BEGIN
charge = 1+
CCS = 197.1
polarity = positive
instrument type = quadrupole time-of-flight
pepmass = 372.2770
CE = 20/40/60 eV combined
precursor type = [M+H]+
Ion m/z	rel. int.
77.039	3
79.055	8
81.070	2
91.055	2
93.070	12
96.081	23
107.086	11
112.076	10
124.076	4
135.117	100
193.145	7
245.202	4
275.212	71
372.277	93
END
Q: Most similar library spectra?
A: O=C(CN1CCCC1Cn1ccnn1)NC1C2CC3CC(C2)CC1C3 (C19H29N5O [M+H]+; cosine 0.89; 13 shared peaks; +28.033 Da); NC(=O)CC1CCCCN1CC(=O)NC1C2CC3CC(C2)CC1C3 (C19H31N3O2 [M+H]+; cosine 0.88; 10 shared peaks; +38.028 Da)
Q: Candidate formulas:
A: C19H38N3O2P (-1.2 ppm), C13H35ClFN9 (+2.5 ppm), C21H33N5O (+3.3 ppm); 11 CHNOPSFCl formulas within 10 ppm
Q: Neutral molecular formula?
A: C21H33N5O
Q: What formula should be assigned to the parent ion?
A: C21H34N5O+
Q: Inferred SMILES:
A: Cc1nc(C)n(CC2CCCN2CC(=O)NC2C3CC4CC(C3)CC2C4)n1
